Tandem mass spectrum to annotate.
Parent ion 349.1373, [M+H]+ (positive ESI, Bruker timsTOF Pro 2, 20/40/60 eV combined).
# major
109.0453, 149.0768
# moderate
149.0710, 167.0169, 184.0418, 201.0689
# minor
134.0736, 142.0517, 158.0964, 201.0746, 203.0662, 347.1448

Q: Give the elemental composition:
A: C18H21FN2O2S
Q: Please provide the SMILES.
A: CC1Cc2ccc(F)cc2C1NCCc1ccc(S(N)(=O)=O)cc1
